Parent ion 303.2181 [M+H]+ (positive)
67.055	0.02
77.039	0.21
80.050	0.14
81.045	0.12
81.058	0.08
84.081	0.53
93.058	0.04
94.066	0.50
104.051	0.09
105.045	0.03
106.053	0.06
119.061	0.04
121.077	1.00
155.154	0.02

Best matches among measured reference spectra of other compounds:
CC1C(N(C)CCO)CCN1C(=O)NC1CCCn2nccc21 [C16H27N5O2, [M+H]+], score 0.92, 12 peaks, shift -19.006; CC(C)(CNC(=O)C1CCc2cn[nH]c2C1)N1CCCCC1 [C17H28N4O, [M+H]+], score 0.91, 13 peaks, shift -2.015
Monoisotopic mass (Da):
302.2107
Formula:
C17H26N4O
Parent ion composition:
C17H27N4O+
Assigned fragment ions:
121.077 C7H9N2+, 94.066 C6H8N+, 84.081 C5H10N+
Compound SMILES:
O=C(C1CCc2cn[nH]c2C1)N1CCC(CN2CCCC2)C1
MS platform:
Bruker timsTOF Pro 2
Collision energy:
60 eV
Collision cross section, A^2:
170.0
